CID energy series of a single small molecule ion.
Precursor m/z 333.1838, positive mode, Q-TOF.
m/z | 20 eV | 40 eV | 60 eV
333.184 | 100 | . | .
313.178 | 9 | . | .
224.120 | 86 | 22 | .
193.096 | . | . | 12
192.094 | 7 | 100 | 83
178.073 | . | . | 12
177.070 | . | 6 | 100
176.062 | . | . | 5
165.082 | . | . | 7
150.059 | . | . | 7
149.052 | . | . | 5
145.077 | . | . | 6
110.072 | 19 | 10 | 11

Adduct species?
[M+H]+
Main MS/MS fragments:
224.120 C11H15FN3O+, 192.094 C10H11FN3+
Empirical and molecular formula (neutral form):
C16H21FN6O
Identify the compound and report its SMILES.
CCc1ncnc(N2CC(OC)CC2c2nnc3n2CCC3)c1F
